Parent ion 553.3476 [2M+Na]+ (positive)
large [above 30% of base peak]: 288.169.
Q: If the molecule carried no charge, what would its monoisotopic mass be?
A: 265.1790
Q: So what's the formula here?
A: C14H23N3O2
Q: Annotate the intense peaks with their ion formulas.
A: 288.169 C14H23N3NaO2+
Q: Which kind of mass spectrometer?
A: Bruker timsTOF Pro 2
Q: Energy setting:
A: stepped 20/40/60 eV
Q: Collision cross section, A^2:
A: 230.6
